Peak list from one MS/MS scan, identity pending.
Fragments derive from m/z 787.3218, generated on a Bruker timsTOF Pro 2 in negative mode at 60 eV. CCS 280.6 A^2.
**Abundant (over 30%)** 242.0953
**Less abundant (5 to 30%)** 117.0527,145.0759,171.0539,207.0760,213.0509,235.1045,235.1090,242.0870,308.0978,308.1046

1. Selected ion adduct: [2M-H]-
2. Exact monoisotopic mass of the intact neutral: 394.1641
3. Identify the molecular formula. C21H22N4O4
4. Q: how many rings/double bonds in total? 13
5. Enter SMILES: CCN(CC(=O)Nc1ccc2c(c1)OCCO2)C(=O)CNc1ccc(C#N)cc1
